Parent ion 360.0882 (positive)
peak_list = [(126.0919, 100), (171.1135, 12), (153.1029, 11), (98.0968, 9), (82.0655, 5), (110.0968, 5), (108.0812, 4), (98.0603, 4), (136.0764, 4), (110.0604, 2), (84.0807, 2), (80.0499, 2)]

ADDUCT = [M+H]+
FORMULA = C15H19Cl2N3O3
NAME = 1-{1-[(2,5-dichlorophenyl)carbamoyl]ethyl}-3-hydroxypiperidine-3-carboxamide
SMILES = CC(C(=O)Nc1cc(Cl)ccc1Cl)N1CCCC(O)(C(N)=O)C1
INSTRUMENT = Bruker timsTOF Pro 2
COLLISION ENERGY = 60 eV
CCS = 184.9
